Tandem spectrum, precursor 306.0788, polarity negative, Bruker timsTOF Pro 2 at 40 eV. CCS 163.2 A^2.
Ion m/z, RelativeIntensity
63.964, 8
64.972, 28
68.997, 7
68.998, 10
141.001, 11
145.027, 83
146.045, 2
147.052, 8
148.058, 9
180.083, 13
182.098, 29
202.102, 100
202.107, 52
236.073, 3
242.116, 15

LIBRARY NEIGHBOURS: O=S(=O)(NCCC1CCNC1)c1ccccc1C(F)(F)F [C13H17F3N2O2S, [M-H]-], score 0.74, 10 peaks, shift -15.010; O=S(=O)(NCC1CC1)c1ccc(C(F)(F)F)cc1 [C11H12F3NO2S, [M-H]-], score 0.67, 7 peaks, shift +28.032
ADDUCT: [M-H]-
NEUTRAL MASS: 307.0854
FORMULA: C13H16F3NO2S
RDBE: 5
NAME: N-(cyclopentylmethyl)-2-(trifluoromethyl)benzene-1-sulfonamide
SMILES: C1CCC(CNS(=O)(=O)c2ccccc2C(F)(F)F)C1
